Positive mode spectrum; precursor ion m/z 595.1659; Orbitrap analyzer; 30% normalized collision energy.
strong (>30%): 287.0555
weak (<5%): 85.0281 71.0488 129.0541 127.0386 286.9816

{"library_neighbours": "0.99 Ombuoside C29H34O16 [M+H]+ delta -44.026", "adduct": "[M+H]+", "candidate_formulas": "C27H30O15 (+0.3 ppm), C21H23FN10O10 (+0.6 ppm), C27H33Cl2F4N2O2P (-1.1 ppm), C17H32Cl2F4N6O8 (-1.4 ppm); 446 CHNOPSFCl formulas within 5 ppm", "formula": "C27H30O15", "fragments": "287.0555 C15H11O6+; 85.0281 C4H5O2+"}
